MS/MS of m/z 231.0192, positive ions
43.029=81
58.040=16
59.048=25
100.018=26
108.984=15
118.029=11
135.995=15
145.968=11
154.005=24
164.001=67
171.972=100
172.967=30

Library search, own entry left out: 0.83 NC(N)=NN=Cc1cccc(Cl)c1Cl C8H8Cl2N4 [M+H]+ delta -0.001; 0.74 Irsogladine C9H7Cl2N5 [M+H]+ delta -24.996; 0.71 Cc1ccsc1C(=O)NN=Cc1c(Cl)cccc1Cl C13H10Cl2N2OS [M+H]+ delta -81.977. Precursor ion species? [M+H]+. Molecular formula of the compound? C8H8Cl2N4. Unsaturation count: 6. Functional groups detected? guanidine; benzene ring; aryl chloride. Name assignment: guanabenz. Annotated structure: NC(N)=NN=Cc1c(Cl)cccc1Cl. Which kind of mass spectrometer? Orbitrap ID-X. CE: 60% (normalized).
